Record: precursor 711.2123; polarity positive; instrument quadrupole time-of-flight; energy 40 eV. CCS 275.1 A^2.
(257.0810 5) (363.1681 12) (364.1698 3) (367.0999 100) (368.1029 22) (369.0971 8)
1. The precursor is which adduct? [2M+Na]+
2. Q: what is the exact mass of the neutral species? 344.1107
3. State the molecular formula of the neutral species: C17H17FN4OS
4. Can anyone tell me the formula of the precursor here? C34H34F2N8NaO2S2+
5. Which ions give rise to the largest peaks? 367.0999 C17H17FN4NaOS+; 257.0810 C11H11FN4NaO+
6. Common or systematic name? 1-(4-fluorophenyl)-N,5-dimethyl-N-[1-(thiophen-2-yl)ethyl]-1H-1,2,4-triazole-3-carboxamide
7. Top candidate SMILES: Cc1nc(C(=O)N(C)C(C)c2cccs2)nn1-c1ccc(F)cc1
